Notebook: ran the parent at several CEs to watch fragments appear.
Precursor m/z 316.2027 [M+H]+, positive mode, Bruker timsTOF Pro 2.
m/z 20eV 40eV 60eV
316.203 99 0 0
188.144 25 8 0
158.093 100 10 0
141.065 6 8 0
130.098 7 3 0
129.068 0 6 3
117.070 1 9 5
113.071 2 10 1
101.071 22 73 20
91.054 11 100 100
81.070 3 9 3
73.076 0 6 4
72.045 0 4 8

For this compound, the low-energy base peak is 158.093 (C6H12N3O2+) and the high-energy base peak is 91.054 (C7H7+).
Question: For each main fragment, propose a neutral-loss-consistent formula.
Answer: 188.144 C13H18N+; 158.093 C6H12N3O2+; 101.071 C4H9N2O+; 91.054 C7H7+
Question: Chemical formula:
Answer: C18H25N3O2
Question: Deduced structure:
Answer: N1CCN(C(=O)CNC2CCCC2Cc2ccccc2)CC1=O
Question: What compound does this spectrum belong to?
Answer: 4-{2-[(2-benzylcyclopentyl)amino]acetyl}piperazin-2-one
